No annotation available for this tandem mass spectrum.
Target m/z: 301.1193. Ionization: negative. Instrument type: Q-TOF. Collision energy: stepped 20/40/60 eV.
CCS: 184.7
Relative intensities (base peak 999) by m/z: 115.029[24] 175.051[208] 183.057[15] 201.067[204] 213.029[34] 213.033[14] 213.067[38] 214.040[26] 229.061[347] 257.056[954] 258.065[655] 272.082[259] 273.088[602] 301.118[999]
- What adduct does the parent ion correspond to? [M-H]-
- Neutral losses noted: C2H4 (ethylene) to 273.088
- Chemical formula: C16H18N2O4
- Top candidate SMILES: c1cc(OC)cc(NC(=O)c2ccc(=O)n(C)c2)c1OCC
